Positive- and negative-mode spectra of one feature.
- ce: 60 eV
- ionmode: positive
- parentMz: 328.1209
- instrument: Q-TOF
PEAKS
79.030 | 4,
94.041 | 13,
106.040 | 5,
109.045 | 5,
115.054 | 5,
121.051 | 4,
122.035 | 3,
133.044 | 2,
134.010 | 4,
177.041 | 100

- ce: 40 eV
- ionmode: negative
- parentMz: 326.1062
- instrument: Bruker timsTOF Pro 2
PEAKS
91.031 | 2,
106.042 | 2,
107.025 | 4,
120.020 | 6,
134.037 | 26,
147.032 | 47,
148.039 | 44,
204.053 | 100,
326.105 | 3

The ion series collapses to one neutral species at 327.1136 from 328.1209 as [M+H]+; 327.1135 from 326.1062 as [M-H]-.
Q: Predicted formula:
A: C16H14FN5O2
Q: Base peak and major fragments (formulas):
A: from the [M-H]- precursor, 204.053 C8H6N5O2-, 147.032 C6H3N4O-, 120.020 C5H2N3O-
Q: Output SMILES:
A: Cn1nc(C(=O)N2CC(c3ccccc3F)C2)c2nc[nH]c(=O)c21
Q: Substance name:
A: 3-[3-(2-fluorophenyl)azetidine-1-carbonyl]-1-methyl-1H,6H,7H-pyrazolo[4,3-d]pyrimidin-7-one
